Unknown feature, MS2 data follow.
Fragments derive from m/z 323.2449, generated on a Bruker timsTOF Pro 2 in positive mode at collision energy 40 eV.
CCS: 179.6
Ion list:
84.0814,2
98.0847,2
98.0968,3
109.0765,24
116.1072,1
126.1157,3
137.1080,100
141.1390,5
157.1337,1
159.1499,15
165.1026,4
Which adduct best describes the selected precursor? [M+H]+
Exact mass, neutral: 322.2369
Parent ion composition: C17H31N4O2+
Major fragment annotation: 165.1026 C9H13N2O+; 159.1499 C8H19N2O+; 141.1390 C8H17N2+; 137.1080 C8H13N2+; 109.0765 C6H9N2+
Peak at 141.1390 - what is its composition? C8H17N2+
Mass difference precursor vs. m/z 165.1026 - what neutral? C8H18N2O
Which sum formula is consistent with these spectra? C17H30N4O2
Unsaturation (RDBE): 5
Functional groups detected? amide, alcohol, tertiary amine, piperazine, pyrazole
2D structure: CCn1nc(C)c(CC(=O)N2CCN(CC(C)O)CC2C)c1C
